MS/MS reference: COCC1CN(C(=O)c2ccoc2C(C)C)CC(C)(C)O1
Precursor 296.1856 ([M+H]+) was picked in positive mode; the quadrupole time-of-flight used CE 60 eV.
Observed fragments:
HIGH	79.054 [C6H7+], 94.042 [C6H6O+], 137.060 [C8H9O2+], 81.070 [C6H9+], 122.037 [C7H6O2+], 77.039 [C6H5+], 91.055 [C7H7+]
MID	109.065 [C7H9O+], 109.029 [C6H5O2+], 81.034 [C5H5O+], 66.047 [C5H6+], 119.050 [C8H7O+], 65.039 [C5H5+]
LOW	95.013 [C5H3O2+], 107.050 [C7H7O+], 135.045 [C8H7O2+], 108.058 [C7H8O+]
CCS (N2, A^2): 169.3
